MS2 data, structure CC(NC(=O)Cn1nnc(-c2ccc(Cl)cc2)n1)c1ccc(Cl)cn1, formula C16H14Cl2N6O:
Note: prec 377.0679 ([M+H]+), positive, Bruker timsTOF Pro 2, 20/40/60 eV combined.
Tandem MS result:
**Abundant, over 30%** 140.0264 [C7H7ClN+]
**Less abundant, 5 to 30%** 104.0496 [C7H6N+]; 111.9951 [C5H3ClN+]; 138.0105 [C7H5ClN+]
**Low abundance, up to 5%** 165.0218 [C8H6ClN2+]; 167.0373 [C8H8ClN2+]; 182.0485; 183.0322 [C8H8ClN2O+]; 210.0431; 349.0624
